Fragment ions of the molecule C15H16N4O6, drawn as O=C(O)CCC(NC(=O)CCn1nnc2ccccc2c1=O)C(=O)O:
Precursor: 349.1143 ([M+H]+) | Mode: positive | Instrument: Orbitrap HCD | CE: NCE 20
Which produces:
strong (>30%): 192.0651 121.0280 102.0546 [C4H8NO2+] 202.0706 [C8H12NO5+] 150.0546 [C8H8NO2+] 84.0440 [C4H6NO+] 146.0596 174.0547
medium (5-30%): 85.0280 [C4H5O2+] 131.0335 [C5H7O4+] 184.0601 [C8H10NO4+] 138.0546 [C7H8NO2+] 90.0545 [C3H8NO2+] 174.0756 [C7H12NO4+] 162.0546 156.0651 [C7H10NO3+]
